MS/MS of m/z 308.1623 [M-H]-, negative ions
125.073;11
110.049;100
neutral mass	309.1689
formula	C15H23N3O4
fragments	125.073 C6H9N2O-, 110.049 C5H6N2O-
name	3-{N-cyclopropyl-2-[(1,3,5-trimethyl-1H-pyrazol-4-yl)oxy]acetamido}-2-methylpropanoic acid
smiles	Cc1nn(C)c(C)c1OCC(=O)N(CC(C)C(=O)O)C1CC1
instrument	Bruker timsTOF Pro 2
collision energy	60 eV
ccs	173.5
